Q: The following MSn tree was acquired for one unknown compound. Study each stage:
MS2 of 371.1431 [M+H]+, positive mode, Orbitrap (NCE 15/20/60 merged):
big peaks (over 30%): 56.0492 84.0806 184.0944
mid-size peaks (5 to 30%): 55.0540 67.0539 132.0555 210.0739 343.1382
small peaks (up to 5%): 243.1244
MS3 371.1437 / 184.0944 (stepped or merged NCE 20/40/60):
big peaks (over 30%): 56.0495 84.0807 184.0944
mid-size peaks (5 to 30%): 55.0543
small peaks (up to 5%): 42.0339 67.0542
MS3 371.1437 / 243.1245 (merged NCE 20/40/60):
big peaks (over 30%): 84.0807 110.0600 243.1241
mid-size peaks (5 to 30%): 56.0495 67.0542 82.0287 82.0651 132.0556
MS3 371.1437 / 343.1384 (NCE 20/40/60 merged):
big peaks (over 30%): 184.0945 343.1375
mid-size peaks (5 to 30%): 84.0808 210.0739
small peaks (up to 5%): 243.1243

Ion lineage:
C15H18F3N6O2+, minus C8H5N5O gives C7H13F3NO+
C15H18F3N6O2+, minus N2 gives C15H18F3N4O2+
So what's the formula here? C15H17F3N6O2
Give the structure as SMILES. O=C(Nc1ccc(-n2cnnn2)cc1)N1CCCC(OCC(F)(F)F)C1
